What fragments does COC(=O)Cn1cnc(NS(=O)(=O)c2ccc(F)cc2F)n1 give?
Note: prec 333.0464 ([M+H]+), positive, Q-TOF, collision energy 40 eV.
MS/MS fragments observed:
70.041 13 C2H4N3+
97.051 100 C3H5N4+
113.020 4 C6H3F2+
129.016 5
156.065 90
176.983 28 C6H3F2O2S+
207.050 3
267.068 9
333.048 5 C11H11F2N4O4S+
CCS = 168.1
